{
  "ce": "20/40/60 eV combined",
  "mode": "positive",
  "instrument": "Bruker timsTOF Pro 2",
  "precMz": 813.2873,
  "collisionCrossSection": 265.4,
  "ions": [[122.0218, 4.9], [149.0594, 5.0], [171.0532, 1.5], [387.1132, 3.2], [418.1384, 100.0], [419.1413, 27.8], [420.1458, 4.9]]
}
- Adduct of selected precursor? [2M+Na]+
- MolecularFormula: C21H21N3O5
- Candidate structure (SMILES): COc1ccc(-c2noc(CCC(=O)NC(C)c3ccc4c(c3)OCO4)n2)cc1
